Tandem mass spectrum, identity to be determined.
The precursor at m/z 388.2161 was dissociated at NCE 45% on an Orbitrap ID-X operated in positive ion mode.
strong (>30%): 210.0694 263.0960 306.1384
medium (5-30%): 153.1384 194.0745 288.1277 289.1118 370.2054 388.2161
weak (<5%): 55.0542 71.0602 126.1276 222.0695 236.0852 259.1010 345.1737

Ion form [M+H]+; neutral M computed as 388.2161 - 1.0073 = 387.2088.
Of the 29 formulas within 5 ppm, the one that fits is C20H29N5OS (-1.2 ppm, RDBE 9).
Product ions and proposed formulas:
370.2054 C20H28N5S+, loss of water (H2O)
306.1384 C14H20N5OS+, loss of C6H10
289.1118 C14H17N4OS+, loss of C6H13N
288.1277 C14H18N5S+, loss of C6H12O
263.0960 C12H15N4OS+, loss of C8H15N
Fragment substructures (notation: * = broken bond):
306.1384 *N1CCN(C(=O)c2nc(N(C)C)c3c(C)scc3n2)CC1
289.1118 *CCN(CC*)C(=O)c1nc(N(C)C)c2c(C)scc2n1
The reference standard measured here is 2-(4-CYCLOHEXYLPIPERAZINE-1-CARBONYL)-N,N,5-TRIMETHYLTHIENO[3,4-D]PYRIMIDIN-4-AMINE, C20H29N5OS, N1(C2CCCCC2)CCN(C(=O)c2nc(N(C)C)c3c(C)scc3n2)CC1.
